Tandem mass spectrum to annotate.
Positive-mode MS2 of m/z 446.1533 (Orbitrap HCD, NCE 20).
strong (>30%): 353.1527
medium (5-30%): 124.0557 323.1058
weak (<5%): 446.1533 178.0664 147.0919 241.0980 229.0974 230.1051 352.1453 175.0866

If [M+H]+ is correct, the neutral compound is 446.1533 - 1.0073 = 445.1460 Da.
111 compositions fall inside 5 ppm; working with C22H24FN3O4S (-2.5 ppm; RDBE 12).
Sub-formulas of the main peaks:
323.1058 C15H19N2O4S+, loss of C7H6FN
124.0557 C7H7FN+, loss of C15H18N2O4S
Putative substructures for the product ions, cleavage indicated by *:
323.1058 *C(=O)CC(*)C(=O)Nc1ccc2c(c1)CCCN2S(=O)(=O)CC
124.0557 *CN(*)c1ccc(F)cc1
The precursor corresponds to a C22H24FN3O4S species with structure CCS(=O)(=O)N1CCCc2cc(NC(=O)C3CC(=O)N(c4ccc(F)cc4)C3)ccc21.
